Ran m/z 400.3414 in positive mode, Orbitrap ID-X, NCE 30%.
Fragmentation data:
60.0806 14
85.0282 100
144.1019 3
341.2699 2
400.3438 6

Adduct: [M]+
Formula: C23H46NO4+
Np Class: Fatty acids; Fatty esters
Smiles: CCCCCCCCCCCCCCCC(=O)OC(CC(=O)O)C[N+](C)(C)C
Name: L-Palmitoylcarnitine
Main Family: Hominidae
